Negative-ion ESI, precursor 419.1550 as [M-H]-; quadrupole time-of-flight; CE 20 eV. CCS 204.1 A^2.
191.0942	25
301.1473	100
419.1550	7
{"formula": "C20H25FN4O3S", "fragments": "301.1473 C16H18FN4O-, 191.0942 C9H11N4O-", "smiles": "Cc1cc(NC(=O)CN(Cc2cccc(F)c2)C2CC2)n(C2CCS(=O)(=O)C2)n1"}
